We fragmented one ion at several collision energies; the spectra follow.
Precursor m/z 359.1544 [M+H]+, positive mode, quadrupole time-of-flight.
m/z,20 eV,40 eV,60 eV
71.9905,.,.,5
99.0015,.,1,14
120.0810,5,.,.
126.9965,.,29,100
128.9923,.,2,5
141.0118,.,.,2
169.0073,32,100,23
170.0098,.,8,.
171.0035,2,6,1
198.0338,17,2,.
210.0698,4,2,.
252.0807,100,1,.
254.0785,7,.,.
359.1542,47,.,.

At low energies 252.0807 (C11H14N3O2S+) dominates the spectrum; 126.9965 (C4H3N2OS+) does so at high energies.
Question: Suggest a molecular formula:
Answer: C18H22N4O2S
Question: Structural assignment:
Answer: CC(=O)Nc1nc(C(=O)N2CCC(N(C)c3ccccc3)CC2)cs1
Question: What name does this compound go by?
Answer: N-(4-{4-[methyl(phenyl)amino]piperidine-1-carbonyl}-1,3-thiazol-2-yl)acetamide
